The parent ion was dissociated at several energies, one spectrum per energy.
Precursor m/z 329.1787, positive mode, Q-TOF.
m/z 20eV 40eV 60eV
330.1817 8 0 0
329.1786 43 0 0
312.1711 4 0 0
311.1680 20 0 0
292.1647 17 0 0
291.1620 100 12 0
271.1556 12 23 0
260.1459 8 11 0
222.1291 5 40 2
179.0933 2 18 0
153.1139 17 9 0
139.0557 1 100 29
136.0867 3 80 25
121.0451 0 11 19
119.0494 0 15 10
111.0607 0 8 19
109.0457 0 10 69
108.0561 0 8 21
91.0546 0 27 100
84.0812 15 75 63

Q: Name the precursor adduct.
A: [M+H]+
Q: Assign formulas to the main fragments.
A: 311.1680 C15H21F2N4O+, 291.1620 C15H20FN4O+, 271.1556 C15H19N4O+, 260.1459 C13H20F2NO2+, 222.1291 C13H17FNO+, 179.0933 C8H11N4O+, 153.1139 C7H13N4+, 139.0557 C8H8FO+
Q: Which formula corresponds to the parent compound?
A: C15H22F2N4O2
Q: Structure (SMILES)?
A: O=C(N1CCCCC1c1nc[nH]n1)C(F)(F)C1(O)CCCCC1
